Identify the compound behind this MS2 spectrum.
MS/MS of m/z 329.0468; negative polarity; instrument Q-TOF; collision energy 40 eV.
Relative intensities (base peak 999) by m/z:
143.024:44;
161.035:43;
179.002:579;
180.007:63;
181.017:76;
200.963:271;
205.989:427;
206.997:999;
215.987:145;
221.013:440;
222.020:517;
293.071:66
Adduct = [M-H]-
Formula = C14H16Cl2N2O3
Name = 2-(cyclopropylmethoxy)-N-(2,6-dichloro-4-acetamidophenyl)acetamide
Smiles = CC(=O)Nc1cc(Cl)c(NC(=O)COCC2CC2)c(Cl)c1
